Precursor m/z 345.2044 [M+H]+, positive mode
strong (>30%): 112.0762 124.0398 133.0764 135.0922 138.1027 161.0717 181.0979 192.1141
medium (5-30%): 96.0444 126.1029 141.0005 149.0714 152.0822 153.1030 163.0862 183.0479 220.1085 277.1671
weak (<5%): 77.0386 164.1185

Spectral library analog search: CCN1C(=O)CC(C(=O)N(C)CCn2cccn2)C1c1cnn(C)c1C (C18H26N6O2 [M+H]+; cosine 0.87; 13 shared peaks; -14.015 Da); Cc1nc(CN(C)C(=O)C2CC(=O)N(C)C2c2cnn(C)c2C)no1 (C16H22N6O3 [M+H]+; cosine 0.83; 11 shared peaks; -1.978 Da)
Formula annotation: C17H24N6O2
Interpreted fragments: 192.1141 C10H14N3O+, 161.0717 C9H9N2O+, 135.0922 C8H11N2+
Ring/double-bond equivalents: 9
Proposed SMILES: Cc1c(C2C(C(=O)N(C)CCn3cccn3)CC(=O)N2C)cnn1C
Instrument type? Bruker timsTOF Pro 2
CE: 40 eV
CCS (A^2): 181.3
